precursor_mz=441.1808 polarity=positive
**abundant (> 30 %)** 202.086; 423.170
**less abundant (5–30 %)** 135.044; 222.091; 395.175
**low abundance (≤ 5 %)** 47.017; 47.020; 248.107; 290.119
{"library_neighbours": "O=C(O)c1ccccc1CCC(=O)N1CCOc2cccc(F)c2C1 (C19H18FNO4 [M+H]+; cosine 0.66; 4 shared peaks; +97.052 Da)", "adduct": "[M+H]+", "neutral_mass": "440.1736", "formula": "C27H24N2O4", "fragments": "423.170 C27H23N2O3+, 395.175 C26H23N2O2+, 222.091 C15H12NO+, 202.086 C12H12NO2+, 135.044 C8H7O2+", "smiles": "C1(=O)N(Cc2nc(-c3ccc(OC)cc3)oc2C)c2ccccc2C1(O)c1ccc(C)cc1", "instrument": "Orbitrap ID-X", "collision_energy": "20% (normalized)"}
